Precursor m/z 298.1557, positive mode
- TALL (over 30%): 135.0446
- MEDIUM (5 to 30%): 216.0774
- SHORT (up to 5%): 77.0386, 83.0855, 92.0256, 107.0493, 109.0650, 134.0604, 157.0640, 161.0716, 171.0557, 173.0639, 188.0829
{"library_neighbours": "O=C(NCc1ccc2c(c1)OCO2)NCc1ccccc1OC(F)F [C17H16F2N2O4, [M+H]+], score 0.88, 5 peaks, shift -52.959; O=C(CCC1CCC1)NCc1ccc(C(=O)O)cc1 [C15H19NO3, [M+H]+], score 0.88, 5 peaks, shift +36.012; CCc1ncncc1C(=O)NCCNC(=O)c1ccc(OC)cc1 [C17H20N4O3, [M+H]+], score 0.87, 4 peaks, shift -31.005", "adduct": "[M+H]+", "neutral_mass": "297.1477", "candidate_formulas": "C17H19N3O2 (+2.3 ppm), C12H20ClN7 (+5.2 ppm), C10H24FN5S2 (+9.1 ppm); 22 CHNOPSFCl formulas within 10 ppm", "formula": "C17H19N3O2", "fragments": "216.0774 C11H10N3O2+, 107.0493 C7H7O+, 83.0855 C6H11+, 77.0386 C6H5+", "diagnostic_ions": "77.0386 = phenyl", "smiles": "COc1ccc(-c2nc(C#N)c(NC3CCCCC3)o2)cc1", "name": "5-(cyclohexylamino)-2-(4-methoxyphenyl)-1,3-oxazole-4-carbonitrile", "instrument": "Bruker timsTOF Pro 2", "collision_energy": "40 eV", "ccs": "178.2"}
